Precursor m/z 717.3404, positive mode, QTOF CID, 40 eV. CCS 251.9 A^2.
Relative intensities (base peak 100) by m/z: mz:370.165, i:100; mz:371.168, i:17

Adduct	[2M+Na]+
Formula	C17H22FN5O2
Fragments	370.165 C17H22FN5NaO2+
